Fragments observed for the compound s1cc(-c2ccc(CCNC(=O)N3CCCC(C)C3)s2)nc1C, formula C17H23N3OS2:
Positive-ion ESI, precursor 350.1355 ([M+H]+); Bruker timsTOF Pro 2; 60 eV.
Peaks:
high: 100.1128 123.0269 134.0192. mid: 83.0861 84.0813 98.0969 121.0108 126.0919 152.9833 162.0376 166.9990 194.0104 195.0169 208.0263. low: 133.0110 150.0383 153.9913 163.0458.
